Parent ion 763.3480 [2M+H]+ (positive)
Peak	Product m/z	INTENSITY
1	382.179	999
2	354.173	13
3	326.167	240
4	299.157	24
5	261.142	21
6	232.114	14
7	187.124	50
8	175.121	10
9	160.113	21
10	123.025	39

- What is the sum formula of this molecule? C19H20FN7O
- Output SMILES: O=C(NCC12CCCC1CN(c1ccc3nnnn3n1)C2)c1ccccc1F
- Instrument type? Bruker timsTOF Pro 2
- Which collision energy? stepped 20/40/60 eV
- CCS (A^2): 269.6
